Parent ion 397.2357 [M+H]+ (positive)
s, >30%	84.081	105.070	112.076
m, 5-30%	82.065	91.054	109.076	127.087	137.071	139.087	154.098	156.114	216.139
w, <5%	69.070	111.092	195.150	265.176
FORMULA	C21H28N6O2
FRAGMENTS	216.139 C14H18NO+; 112.076 C6H10NO+; 105.070 C8H9+; 84.081 C5H10N+; 82.065 C5H8N+
DIAGNOSTIC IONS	91.054 = benzyl/tropylium; 84.081 = tetrahydropyridinium (piperidine type)
NAME	N-[1-(3-phenylpropanoyl)piperidin-4-yl]-5H,6H,7H,8H,9H-[1,2,3,4]tetrazolo[1,5-a]azepine-7-carboxamide
SMILES	O=C(NC1CCN(C(=O)CCc2ccccc2)CC1)C1CCc2nnnn2CC1
INSTRUMENT	Bruker timsTOF Pro 2
COLLISION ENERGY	40 eV
CCS	187.0
